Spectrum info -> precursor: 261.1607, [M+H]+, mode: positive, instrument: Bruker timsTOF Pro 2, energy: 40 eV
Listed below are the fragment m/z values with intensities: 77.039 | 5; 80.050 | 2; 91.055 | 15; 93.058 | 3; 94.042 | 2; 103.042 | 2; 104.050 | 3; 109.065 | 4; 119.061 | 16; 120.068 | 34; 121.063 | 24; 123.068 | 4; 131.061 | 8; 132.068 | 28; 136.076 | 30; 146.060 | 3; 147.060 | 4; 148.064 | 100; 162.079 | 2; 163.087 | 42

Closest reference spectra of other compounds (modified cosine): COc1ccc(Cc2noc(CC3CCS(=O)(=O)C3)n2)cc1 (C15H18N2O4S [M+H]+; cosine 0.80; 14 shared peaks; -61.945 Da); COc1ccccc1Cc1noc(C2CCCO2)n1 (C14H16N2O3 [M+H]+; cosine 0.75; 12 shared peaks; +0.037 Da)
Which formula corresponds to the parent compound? C15H20N2O2
Annotate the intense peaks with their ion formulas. 163.087 C9H11N2O+, 148.064 C8H8N2O+, 136.076 C8H10NO+, 132.068 C8H8N2+, 120.068 C7H8N2+
Class-specific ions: 91.055 = benzyl/tropylium; 77.039 = phenyl
Annotated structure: CCC(C)Cc1nc(Cc2cccc(OC)c2)no1
